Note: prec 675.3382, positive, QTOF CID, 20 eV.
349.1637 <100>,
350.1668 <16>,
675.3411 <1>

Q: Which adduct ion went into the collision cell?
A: [2M+Na]+
Q: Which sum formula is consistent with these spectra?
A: C18H22N4O2
Q: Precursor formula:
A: C36H44N8NaO4+
Q: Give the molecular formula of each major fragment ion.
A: 349.1637 C18H22N4NaO2+
